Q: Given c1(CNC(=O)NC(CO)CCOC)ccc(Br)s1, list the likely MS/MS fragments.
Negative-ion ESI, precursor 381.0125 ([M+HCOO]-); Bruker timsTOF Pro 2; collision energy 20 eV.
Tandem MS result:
78.9184 / 100 = Br-; 144.0677 / 53 = C6H10NO3-; 255.0795 / 57 = C11H15N2O3S-
335.0067 / 12 = C11H16BrN2O3S-
CCS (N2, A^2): 180.8
